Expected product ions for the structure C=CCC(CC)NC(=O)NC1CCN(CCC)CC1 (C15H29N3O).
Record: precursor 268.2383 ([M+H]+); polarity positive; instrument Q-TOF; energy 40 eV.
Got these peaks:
m/z 126.128 I 100 C8H16N+, m/z 84.081 I 18 C5H10N+, m/z 98.097 I 10 C6H12N+, m/z 169.134 I 9 C9H17N2O+, m/z 124.113 I 4 C8H14N+, m/z 72.081 I 3 C4H10N+
m/z 70.065 I 2 C4H8N+
Ion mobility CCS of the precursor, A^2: 167.3
